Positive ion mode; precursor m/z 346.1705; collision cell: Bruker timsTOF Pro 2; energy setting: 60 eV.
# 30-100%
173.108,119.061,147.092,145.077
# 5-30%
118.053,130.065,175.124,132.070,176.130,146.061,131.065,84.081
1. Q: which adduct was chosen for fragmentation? [M+H]+
2. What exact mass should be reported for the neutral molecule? 345.1623
3. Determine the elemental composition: C17H23N5OS
4. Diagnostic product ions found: 84.081 = tetrahydropyridinium (piperidine type)
5. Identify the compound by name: 2-[(4-methyl-4H-1,2,4-triazol-3-yl)sulfanyl]-N-[2-(piperidin-1-yl)phenyl]propanamide
6. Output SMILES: c1nnc(SC(C)C(=O)Nc2ccccc2N2CCCCC2)n1C
